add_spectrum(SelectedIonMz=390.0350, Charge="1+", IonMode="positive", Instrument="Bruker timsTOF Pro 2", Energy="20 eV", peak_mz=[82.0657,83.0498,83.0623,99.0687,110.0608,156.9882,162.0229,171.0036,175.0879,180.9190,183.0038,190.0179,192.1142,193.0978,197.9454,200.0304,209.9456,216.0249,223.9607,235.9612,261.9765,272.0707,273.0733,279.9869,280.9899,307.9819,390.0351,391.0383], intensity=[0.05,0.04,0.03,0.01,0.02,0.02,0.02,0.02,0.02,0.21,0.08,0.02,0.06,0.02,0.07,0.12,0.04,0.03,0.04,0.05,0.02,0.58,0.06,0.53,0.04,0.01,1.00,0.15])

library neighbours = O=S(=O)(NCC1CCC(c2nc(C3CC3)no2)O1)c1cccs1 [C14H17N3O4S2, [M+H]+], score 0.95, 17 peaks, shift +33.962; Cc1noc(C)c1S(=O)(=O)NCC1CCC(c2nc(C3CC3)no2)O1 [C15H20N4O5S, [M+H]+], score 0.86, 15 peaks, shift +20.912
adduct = [M+H]+
candidate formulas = C14H16ClN3O4S2 (+1.7 ppm), C13H16N3O5PS2 (+2.1 ppm), C14H16ClF4NOS2 (-5.3 ppm), C14H19Cl2F2NOS2 (+6.2 ppm), C12H15ClF3N3O2S2 (+7.9 ppm); 200 CHNOPSFCl formulas within 10 ppm
formula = C14H16ClN3O4S2
fragments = 279.9869 C9H11ClNO3S2+, 272.0707 C10H14N3O4S+, 235.9612 C7H7ClNO2S2+, 223.9607 C6H7ClNO2S2+, 197.9454 C4H5ClNO2S2+, 192.1142 C10H14N3O+, 180.9190 C4H2ClO2S2+, 82.0657 C5H8N+
smiles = O=S(=O)(NCC1CCC(c2nc(C3CC3)no2)O1)c1ccc(Cl)s1
